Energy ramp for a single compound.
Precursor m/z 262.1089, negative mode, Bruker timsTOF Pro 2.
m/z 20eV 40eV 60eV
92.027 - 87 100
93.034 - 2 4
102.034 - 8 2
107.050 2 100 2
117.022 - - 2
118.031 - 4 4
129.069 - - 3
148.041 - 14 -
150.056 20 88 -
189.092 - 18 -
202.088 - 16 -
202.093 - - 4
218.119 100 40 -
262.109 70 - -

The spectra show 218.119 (C13H16NO2-) as the strongest signal at low energy, with 92.027 (C6H4O-) taking its place at high energy.
ADDUCT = [M-H]-
FORMULA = C14H17NO4
SMILES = COc1cccc(C(=O)N2CCC(C)(C(=O)O)C2)c1
